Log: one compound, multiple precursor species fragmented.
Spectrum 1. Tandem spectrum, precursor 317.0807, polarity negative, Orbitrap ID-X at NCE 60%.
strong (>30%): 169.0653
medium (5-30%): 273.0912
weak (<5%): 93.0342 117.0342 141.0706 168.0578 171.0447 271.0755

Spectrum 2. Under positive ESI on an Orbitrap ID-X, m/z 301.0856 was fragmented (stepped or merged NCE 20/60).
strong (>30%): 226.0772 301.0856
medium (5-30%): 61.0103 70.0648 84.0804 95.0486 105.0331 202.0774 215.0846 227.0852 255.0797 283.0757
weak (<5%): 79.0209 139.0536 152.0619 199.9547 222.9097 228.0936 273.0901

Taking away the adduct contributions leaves 318.0880 from 317.0807 as [M-H]-; 318.0889 from 301.0856 as [M+H-H2O]+.
Question: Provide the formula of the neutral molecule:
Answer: C20H14O4
Question: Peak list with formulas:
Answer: from the [M+H-H2O]+ precursor, 283.0757 C20H11O2+, 255.0797 C19H11O+, 227.0852 C18H11+, 226.0772 C18H10+, 105.0331 C7H5O+
Question: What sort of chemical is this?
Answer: Benzenoids > Benzene and substituted derivatives > Benzophenones
Question: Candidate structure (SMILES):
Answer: O=C(O)c1ccccc1C(=O)c1ccc(O)c(-c2ccccc2)c1
Question: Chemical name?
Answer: Fendizoic acid
